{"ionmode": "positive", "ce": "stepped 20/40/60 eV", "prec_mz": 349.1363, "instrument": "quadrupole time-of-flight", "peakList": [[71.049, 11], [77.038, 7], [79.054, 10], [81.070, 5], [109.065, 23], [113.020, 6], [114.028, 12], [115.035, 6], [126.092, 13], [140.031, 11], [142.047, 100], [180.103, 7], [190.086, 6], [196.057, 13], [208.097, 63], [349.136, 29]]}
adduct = [M+H]+
formula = C18H18F2N2O3
name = 1-(3,4-difluorophenyl)-5-oxo-N-[1-(oxolan-2-yl)prop-2-yn-1-yl]pyrrolidine-3-carboxamide
smiles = C#CC(NC(=O)C1CC(=O)N(c2ccc(F)c(F)c2)C1)C1CCCO1
